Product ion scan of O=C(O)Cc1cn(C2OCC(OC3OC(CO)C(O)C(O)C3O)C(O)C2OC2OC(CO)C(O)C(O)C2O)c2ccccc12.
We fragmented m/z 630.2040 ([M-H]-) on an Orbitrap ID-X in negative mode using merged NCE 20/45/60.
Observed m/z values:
-----
peak 130.066 100 C9H8N-
peak 59.013 38 C2H3O2-
peak 71.013 35 C3H3O2-
peak 101.024 29 C4H5O3-
peak 113.024 28 C5H5O3-
peak 85.029 19 C4H5O2-
peak 89.024 15 C3H5O3-
peak 262.107 13 C14H16NO4-
-----
